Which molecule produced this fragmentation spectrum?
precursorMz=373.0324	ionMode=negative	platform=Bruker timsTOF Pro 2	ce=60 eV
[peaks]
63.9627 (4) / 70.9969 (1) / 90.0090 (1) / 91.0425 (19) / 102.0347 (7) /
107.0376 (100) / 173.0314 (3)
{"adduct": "[M-H]-", "neutral_mass": "374.0395", "fragments": "91.0425 C6H5N-, 63.9627 O2S-", "formula": "C17H14N2O4S2", "rdbe": "12", "smiles": "Cc1ccc(S(=O)(=O)Cc2csc(-c3cccc(C(=O)O)c3)n2)nc1"}
